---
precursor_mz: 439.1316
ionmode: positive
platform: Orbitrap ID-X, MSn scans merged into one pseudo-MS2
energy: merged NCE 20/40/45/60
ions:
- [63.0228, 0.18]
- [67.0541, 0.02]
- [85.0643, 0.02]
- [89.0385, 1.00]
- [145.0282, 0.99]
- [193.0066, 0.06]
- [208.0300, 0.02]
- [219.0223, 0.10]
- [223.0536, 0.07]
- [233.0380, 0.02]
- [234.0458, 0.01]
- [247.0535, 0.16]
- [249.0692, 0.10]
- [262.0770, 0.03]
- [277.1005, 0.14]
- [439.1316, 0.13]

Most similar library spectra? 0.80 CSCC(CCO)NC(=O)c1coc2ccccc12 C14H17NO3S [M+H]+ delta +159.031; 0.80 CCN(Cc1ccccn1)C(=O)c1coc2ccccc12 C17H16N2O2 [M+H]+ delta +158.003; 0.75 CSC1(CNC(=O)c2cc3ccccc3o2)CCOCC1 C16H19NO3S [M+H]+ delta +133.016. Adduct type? [M+H]+. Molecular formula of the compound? C23H22N2O5S. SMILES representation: COc1ccc(OC)c2sc(N(CC3CCCO3)C(=O)c3cc4ccccc4o3)nc12.
